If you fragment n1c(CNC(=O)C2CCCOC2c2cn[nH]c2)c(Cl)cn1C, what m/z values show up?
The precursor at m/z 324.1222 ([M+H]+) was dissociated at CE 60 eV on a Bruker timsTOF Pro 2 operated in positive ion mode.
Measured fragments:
67.043 | 44 <C4H5N+> / 80.050 | 193 <C5H6N+> / 81.046 | 238 <C4H5N2+> / 87.996 | 42 / 93.045 | 23 <C5H5N2+> / 93.059 | 34 <C6H7N+> /
95.062 | 23 <C5H7N2+> / 101.003 | 34 / 102.011 | 70 / 105.045 | 35 <C6H5N2+> / 107.061 | 147 <C6H7N2+> / 119.061 | 41 <C7H7N2+> /
120.068 | 21 <C7H8N2+> / 129.022 | 999 <C5H6ClN2+> / 135.093 | 29 / 153.103 | 22 <C8H13N2O+>
Collision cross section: 169.2
